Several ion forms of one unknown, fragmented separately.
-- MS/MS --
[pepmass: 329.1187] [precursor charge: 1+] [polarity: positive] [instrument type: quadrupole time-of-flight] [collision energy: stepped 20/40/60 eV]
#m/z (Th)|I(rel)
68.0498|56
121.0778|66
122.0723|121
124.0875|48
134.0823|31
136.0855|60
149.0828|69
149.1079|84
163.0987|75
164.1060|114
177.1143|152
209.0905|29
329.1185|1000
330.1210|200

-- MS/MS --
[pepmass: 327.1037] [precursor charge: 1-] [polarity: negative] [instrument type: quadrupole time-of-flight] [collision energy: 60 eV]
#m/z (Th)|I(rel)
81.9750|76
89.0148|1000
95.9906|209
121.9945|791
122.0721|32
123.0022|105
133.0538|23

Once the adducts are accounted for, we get 328.1114 from 329.1187 as [M+H]+; 328.1110 from 327.1037 as [M-H]-.
Empirical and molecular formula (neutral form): C15H16N6OS. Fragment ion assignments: from the [M+H]+ precursor, 177.1143 C9H13N4+; 163.0987 C8H11N4+; 149.0828 C7H9N4+; 136.0855 C7H10N3+; 122.0723 C6H8N3+. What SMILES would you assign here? N#Cc1ccsc1NC(=O)CN1CCn2c(nnc2C2CC2)C1.
